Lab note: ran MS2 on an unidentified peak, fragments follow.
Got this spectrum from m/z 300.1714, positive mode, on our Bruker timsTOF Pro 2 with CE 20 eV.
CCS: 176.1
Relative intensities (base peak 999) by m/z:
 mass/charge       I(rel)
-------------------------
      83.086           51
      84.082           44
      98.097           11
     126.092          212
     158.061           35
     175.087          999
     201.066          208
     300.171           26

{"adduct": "[M+H]+", "neutral_mass": "299.1634", "precursor_ion": "C17H22N3O2+", "formula": "C17H21N3O2", "groups": "urea, benzene ring", "name": "N-[(5-phenyl-1,2-oxazol-3-yl)methyl]-2-(propan-2-yl)azetidine-1-carboxamide", "smiles": "CC(C)C1CCN1C(=O)NCc1cc(-c2ccccc2)on1"}
